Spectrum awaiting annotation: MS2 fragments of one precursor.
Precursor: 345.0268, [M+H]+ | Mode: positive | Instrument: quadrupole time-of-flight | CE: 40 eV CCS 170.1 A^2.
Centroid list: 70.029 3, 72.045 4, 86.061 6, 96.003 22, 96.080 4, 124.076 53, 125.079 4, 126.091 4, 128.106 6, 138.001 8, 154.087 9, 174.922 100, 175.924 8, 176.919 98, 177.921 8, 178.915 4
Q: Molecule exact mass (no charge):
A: 344.0194
Q: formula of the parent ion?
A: C13H18BrN2O2S+
Q: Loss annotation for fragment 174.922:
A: C8H14N2O2
Q: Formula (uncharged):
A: C13H17BrN2O2S
Q: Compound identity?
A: N-[(5-bromothiophen-2-yl)methyl]-3-cyclopropylmorpholine-4-carboxamide
Q: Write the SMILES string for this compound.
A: O=C(NCc1ccc(Br)s1)N1CCOCC1C1CC1
